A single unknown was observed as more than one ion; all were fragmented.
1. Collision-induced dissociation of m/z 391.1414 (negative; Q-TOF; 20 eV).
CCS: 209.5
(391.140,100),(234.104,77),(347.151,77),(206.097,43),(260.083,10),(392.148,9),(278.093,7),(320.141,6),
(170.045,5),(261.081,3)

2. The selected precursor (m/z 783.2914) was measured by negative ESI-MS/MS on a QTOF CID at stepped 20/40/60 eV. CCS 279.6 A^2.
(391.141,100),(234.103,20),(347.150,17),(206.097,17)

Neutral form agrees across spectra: 392.1487 from 391.1414 as [M-H]-; 392.1493 from 783.2914 as [2M-H]-.
Which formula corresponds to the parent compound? C21H20N4O4. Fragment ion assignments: from the [2M-H]- precursor, 391.141 C21H19N4O4-, 234.103 C15H12N3-. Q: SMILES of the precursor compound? Cc1c(C(=O)N2CCOCC2C(=O)O)nnn1-c1ccc(-c2ccccc2)cc1.
